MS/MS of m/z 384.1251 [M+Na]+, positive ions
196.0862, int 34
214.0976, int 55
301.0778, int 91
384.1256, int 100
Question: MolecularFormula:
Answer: C19H23NO4S
Question: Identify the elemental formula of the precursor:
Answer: C19H23NNaO4S+
Question: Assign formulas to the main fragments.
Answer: 301.0778 C16H15NO3S+
Question: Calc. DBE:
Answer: 9
Question: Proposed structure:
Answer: CCOC(=O)c1c(N2C(=O)C3CC(C)=C(C)CC3C2=O)sc(C)c1C
Question: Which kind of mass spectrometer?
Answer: Orbitrap ID-X
Question: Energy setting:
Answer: NCE 20/45/60 merged
